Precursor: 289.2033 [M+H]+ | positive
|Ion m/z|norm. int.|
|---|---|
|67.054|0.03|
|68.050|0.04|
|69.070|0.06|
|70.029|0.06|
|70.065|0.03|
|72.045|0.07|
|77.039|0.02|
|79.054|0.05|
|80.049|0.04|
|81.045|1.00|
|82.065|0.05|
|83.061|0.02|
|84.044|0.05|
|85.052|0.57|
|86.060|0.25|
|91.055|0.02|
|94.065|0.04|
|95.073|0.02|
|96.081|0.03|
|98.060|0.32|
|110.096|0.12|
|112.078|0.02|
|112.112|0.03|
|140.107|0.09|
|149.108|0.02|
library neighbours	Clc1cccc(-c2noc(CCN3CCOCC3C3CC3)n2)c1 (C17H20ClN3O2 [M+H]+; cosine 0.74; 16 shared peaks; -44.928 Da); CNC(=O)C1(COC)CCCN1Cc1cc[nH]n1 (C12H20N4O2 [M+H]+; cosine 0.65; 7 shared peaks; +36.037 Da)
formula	C16H24N4O
fragments	110.096 C7H12N+, 98.060 C5H8NO+, 86.060 C4H8NO+
groups	tertiary amine; morpholine
smiles	C1CN(Cc2nnc(C3CC3)n2C2CC2)C(C2CC2)CO1
instrument	Bruker timsTOF Pro 2
collision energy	60 eV
ccs	169.8
